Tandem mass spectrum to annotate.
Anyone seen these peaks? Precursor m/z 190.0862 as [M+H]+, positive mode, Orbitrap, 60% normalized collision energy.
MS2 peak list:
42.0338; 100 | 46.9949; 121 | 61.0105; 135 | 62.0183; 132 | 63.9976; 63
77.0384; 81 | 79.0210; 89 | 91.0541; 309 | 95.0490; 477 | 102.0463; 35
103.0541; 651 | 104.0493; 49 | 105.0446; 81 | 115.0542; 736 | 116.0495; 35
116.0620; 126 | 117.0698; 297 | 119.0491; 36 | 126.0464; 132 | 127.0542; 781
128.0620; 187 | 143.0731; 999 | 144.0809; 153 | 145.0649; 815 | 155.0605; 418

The [M+H]+ assignment implies a neutral mass of 190.0862 - 1.0073 = 189.0789 Da.
The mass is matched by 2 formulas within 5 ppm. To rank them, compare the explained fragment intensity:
C11H11NO2 -0.3 ppm, 85%
C6H12ClN5 +4.2 ppm, 1%
The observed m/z 143.0731 matches C10H9N+, which is contained in C11H11NO2 and absent from C6H12ClN5.
Since C11H11NO2 explains more fragment intensity than any rival, it was chosen (-0.3 ppm, RDBE 7).
What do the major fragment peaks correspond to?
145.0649 C10H9O+, loss of CH3NO
143.0731 C10H9N+, loss of CH3O2
127.0542 C10H7+, loss of CH5NO2
115.0542 C9H7+, loss of glycine (C2H5NO2)
103.0541 C8H7+, loss of C3H5NO2
Interpreted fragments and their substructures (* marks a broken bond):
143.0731 *C(N)Cc1ccc(C#C)cc1
127.0542 *C(*)Cc1ccc(C#C)cc1
115.0542 *Cc1ccc(C#C)cc1
103.0541 *c1ccc(C#C)cc1
Structure: C#Cc1ccc(CC(N)C(=O)O)cc1 (C11H11NO2).
Isomers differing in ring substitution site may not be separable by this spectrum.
